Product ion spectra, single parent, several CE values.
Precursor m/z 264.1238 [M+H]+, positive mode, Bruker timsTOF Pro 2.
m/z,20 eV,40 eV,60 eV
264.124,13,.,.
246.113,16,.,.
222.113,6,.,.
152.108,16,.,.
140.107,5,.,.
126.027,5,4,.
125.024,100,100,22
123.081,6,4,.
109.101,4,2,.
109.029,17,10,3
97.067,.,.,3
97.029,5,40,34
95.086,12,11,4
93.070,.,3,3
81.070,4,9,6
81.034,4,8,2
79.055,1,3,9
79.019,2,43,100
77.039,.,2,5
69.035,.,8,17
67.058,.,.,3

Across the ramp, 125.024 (C6H5O3+) is the base peak at the low end and 79.019 (C5H3O+) at the high end.
Q: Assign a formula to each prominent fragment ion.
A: 246.113 C14H16NO3+; 152.108 C9H14NO+; 125.024 C6H5O3+; 109.029 C6H5O2+; 97.029 C5H5O2+; 95.086 C7H11+; 79.019 C5H3O+; 69.035 C4H5O+
Q: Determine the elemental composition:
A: C14H17NO4
Q: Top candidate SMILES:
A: C(C(=O)NCc1ccc(C(=O)O)o1)C1=CCCCC1
Q: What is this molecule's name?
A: 5-{[2-(cyclohex-1-en-1-yl)acetamido]methyl}furan-2-carboxylic acid
